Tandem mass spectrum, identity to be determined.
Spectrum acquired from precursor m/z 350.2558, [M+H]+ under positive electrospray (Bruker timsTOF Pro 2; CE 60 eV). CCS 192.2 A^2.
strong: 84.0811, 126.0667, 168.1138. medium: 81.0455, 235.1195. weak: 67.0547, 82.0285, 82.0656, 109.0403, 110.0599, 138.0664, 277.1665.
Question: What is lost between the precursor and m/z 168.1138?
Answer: C10H18N2O
Question: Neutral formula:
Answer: C18H31N5O2
Question: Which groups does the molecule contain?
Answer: aniline nitrogen, urea, piperidine
Question: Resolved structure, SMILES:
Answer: CC(C)N(C)c1cnn(C2CCCN(C(=O)NC(C)(C)C)C2)c(=O)c1
